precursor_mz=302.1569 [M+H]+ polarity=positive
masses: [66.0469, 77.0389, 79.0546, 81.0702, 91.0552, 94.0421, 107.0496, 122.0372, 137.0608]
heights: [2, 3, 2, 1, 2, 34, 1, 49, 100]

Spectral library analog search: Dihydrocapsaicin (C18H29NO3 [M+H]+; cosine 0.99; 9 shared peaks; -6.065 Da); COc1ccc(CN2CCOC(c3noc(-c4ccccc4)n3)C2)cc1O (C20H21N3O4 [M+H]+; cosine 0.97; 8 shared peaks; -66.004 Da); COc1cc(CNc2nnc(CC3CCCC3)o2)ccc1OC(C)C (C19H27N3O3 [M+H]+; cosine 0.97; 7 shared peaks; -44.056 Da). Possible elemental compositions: C10H19N7O4 (-0.8 ppm), C15H21F2NO3 (+2.2 ppm), C9H23N3O8 (+3.7 ppm), C11H20FN7S (+3.8 ppm), C9H24ClN5O4 (-6.8 ppm); 25 CHNOPSFCl formulas within 10 ppm. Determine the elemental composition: C15H21F2NO3. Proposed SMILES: COc1cc(CN2CC(C)OC(C)C2)ccc1OC(F)F. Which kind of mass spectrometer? Bruker timsTOF Pro 2. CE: 60 eV. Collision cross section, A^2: 171.3.
